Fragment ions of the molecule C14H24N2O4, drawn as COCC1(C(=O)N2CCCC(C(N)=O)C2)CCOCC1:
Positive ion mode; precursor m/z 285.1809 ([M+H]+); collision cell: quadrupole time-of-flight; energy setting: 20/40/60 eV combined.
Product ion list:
77.0395 / 4
79.0555 / 7
97.0656 / 100
129.0933 / 22
157.0872 / 23
253.1554 / 10
268.1551 / 10
285.1818 / 35
